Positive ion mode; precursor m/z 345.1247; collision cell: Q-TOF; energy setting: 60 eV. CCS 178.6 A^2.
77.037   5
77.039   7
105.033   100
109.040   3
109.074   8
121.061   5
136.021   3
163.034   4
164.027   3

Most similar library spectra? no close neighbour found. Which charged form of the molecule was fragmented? [M+Na]+. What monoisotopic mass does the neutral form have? 322.1351. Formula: C16H22N2O3S. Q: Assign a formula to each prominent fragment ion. 105.033 C7H5O+, 77.039 C6H5+. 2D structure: O=C(c1ccccc1)N1CCCC(S(=O)(=O)N2CCCC2)C1.
